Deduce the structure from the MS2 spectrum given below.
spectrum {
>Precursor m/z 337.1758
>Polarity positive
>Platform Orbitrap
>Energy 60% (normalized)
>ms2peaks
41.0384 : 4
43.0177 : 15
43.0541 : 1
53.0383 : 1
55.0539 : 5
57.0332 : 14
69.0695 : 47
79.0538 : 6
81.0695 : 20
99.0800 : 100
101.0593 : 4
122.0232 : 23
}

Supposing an [M+H]+ ion, M works out to 337.1758 - 1.0073 = 336.1685 Da.
5 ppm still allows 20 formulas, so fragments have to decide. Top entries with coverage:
C17H24N2O5 0.0 ppm, 100%
C12H25ClN6O3 +2.5 ppm, 100%
C15H29O6P -4.9 ppm, 90%
Parsimony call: C17H24N2O5 (0.0 ppm, RDBE 7) beats C12H25ClN6O3, which covers the fragments equally but needs more heteroatom kinds.
What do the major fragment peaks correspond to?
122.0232 C6H4NO2+, loss of C11H21NO3
99.0800 C6H11O+, loss of C11H14N2O4
81.0695 C6H9+, loss of C11H16N2O5
69.0695 C5H9+, loss of C12H16N2O5
43.0177 C2H3O+, loss of C15H22N2O4
These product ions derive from COC(=O)CCCNC(=O)c1ccc(OCC2CCOCC2)nc1, molecular formula C17H24N2O5.
